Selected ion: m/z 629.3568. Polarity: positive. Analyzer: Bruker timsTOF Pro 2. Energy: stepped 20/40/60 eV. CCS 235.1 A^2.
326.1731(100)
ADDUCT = [2M+Na]+
NEUTRAL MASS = 303.1834
FORMULA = C18H25NO3
